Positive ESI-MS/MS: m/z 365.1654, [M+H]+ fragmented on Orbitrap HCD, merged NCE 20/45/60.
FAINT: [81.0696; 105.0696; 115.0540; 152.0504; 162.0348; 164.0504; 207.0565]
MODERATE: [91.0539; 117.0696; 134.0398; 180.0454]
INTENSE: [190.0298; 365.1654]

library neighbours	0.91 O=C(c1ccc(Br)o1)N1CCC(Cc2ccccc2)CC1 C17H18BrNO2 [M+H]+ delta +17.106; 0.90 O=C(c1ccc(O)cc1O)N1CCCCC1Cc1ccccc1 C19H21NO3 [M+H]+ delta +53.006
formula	C22H21FN2O2
fragments	190.0298 C10H5FNO2+, 162.0348 C9H5FNO+, 134.0398 C8H5FN+, 117.0696 C9H9+, 91.0539 C7H7+
diagnostic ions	91.0539 = benzyl/tropylium
smiles	CC1C(Cc2ccccc2)CCN1C(=O)c1cc(F)c2[nH]c(=O)ccc2c1
